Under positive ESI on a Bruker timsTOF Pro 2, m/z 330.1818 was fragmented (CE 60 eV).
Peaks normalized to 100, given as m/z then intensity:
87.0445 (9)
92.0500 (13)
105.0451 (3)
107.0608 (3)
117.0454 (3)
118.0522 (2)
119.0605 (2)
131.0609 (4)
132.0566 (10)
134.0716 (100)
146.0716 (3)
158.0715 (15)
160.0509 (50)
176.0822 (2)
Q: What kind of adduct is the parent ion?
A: [M+H]+
Q: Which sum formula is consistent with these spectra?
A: C18H23N3O3
Q: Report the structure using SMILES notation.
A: O=C(Nc1nc2ccccc2n1C1CCCCC1)C1COCCO1
